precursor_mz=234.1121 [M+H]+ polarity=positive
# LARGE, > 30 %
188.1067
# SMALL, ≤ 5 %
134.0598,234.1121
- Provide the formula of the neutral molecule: C13H15NO3
- Composition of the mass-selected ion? C13H16NO3+
- Fragmentation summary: 188.1067 C12H14NO+
- Observed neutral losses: CH2O2 (formic acid (or H2O + CO)) to 188.1067
- Pathway, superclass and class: Alkaloids > Pseudoalkaloids
- Structure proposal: CC(C)C(C(=O)O)N1Cc2ccccc2C1=O
- Putative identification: (2R)-3-methyl-2-(1-oxo-2,3-dihydro-1H-isoindol-2-yl)butanoic acid
- Instrument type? Orbitrap ID-X
- CE: NCE 20
